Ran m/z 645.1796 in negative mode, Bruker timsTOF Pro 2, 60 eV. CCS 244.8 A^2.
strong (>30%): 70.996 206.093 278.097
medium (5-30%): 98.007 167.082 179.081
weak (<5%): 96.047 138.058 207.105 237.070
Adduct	[2M-H]-
Formula	C14H17N3O4S
Fragments	278.097 C13H16N3O2S-; 179.081 C9H11N2O2-; 167.082 C8H11N2O2-
Rdbe	8
Groups	carboxylic acid, amide, thiazole
Smiles	Cc1nc(CNC(=O)C(C)c2c(C)noc2C)sc1C(=O)O
